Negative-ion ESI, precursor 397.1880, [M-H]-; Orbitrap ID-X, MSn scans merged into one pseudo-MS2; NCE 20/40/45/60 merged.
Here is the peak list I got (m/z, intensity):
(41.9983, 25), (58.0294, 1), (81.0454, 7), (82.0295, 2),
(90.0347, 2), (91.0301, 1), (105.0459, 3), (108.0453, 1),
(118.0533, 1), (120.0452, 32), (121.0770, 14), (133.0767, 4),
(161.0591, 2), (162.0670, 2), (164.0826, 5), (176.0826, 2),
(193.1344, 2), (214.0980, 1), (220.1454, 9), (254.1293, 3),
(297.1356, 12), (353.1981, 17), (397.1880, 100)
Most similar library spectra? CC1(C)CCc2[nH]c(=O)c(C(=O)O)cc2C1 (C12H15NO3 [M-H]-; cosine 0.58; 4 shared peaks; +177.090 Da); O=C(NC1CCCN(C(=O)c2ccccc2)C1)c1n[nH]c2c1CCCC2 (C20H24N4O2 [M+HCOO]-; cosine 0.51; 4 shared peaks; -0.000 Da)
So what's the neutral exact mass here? 398.1954
Best-fit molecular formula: C21H26N4O4
Neutral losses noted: CO2 (carbon dioxide) to 353.1981
Annotated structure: Cn1cc(C2C(CNC(=O)c3cccc(C(=O)O)c3)CC(=O)N2C(C)(C)C)cn1
